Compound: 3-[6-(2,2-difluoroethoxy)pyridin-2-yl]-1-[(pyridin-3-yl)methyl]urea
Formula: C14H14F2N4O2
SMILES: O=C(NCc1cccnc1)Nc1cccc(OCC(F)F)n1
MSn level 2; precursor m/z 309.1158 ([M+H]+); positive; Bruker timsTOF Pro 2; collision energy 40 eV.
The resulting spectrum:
BIG PEAKS (>30%): m/z 135.0561
MID-SIZE PEAKS (5-30%): m/z 92.0506 / 93.0531 / 109.0770 / 110.0486 / 175.0686
SMALL PEAKS (<5%): m/z 201.0475
Collision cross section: 169.8
